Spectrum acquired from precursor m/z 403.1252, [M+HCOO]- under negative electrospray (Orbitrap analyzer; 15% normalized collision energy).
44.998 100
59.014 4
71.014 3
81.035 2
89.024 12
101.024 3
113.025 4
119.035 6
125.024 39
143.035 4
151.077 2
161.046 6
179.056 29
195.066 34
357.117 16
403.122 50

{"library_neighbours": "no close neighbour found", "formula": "C16H22O9", "rdbe": "6", "smiles": "OC1C(OC2OC=C3C(=O)OCCC3C2C=C)OC(CO)C(O)C1O", "name": "Sweroside", "reported_from": "Swertia japonica, Lonicera japonica and others"}
